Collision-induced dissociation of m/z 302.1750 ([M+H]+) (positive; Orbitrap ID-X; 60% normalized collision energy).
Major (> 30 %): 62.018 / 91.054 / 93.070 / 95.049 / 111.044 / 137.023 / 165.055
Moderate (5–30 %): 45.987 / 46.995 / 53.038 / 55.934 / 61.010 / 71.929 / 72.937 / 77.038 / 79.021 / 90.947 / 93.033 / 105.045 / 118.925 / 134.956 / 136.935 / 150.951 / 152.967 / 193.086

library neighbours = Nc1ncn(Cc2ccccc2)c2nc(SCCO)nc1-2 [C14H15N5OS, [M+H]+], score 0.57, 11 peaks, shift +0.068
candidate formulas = C18H23NO3 (-0.2 ppm), C9H25FN5O3P (-0.6 ppm), C10H25ClFN5O2 (-1.2 ppm); 12 CHNOPSFCl formulas within 5 ppm
formula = C18H23NO3
